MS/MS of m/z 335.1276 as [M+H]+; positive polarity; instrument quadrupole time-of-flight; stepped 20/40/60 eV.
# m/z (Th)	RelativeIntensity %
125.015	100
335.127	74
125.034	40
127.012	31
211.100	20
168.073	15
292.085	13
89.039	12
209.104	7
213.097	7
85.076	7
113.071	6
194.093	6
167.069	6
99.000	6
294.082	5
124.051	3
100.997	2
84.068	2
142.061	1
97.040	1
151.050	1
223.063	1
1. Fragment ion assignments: 292.085 C14H15ClN3O2+, 211.100 C11H16ClN2+, 209.104 C9H13N4O2+, 125.034 C5H5N2O2+, 125.015 C7H6Cl+, 113.071 C5H9N2O+, 89.039 C7H5+, 85.076 C4H9N2+
2. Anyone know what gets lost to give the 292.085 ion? C2H5N
3. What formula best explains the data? C16H19ClN4O2
4. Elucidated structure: Cc1n[nH]c(C(=O)N2CCN(Cc3cccc(Cl)c3)CC2)c1O
